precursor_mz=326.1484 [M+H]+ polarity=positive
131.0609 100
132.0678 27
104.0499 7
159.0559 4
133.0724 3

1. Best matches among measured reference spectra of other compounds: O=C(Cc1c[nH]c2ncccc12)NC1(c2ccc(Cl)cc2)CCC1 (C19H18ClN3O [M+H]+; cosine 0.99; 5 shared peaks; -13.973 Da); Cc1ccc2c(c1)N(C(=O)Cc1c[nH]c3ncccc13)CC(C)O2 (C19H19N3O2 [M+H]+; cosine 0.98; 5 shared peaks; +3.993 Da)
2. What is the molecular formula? C16H18F3N3O
3. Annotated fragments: 159.0559 C9H7N2O+; 131.0609 C8H7N2+; 104.0499 C7H6N+
4. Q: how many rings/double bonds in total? 8
5. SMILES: c1[nH]c2ncccc2c1CC(=O)N(CC1CCC1)CC(F)(F)F
6. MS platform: Bruker timsTOF Pro 2
7. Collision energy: 60 eV
8. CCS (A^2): 178.5
